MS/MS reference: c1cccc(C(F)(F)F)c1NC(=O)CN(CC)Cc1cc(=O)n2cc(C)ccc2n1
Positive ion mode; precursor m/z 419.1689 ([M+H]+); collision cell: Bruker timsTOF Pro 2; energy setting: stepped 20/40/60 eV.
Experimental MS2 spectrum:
92.0498 [7%] C6H6N+
94.0652 [10%] C6H8N+
109.0765 [16%]
122.0605 [23%] C7H8NO+
145.0766 [21%]
173.0716 [42%]
175.0865 [7%] C10H11N2O+
187.0873 [6%]
188.0833 [6%]
202.1345 [7%]
230.1294 [54%]
419.1694 [100%] C21H22F3N4O2+
Collision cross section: 196.4
